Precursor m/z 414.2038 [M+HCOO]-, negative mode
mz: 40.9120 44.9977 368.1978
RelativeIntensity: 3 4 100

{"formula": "C21H27N3O3", "fragments": "368.1978 C21H26N3O3-", "groups": "amide; lactam; benzene ring; indole; piperidine", "smiles": "CCc1cccc2c(CC(=O)N3CCC4(CC3)NC(=O)C(CC)O4)c[nH]c12", "instrument": "Orbitrap ID-X", "collision_energy": "NCE 15"}
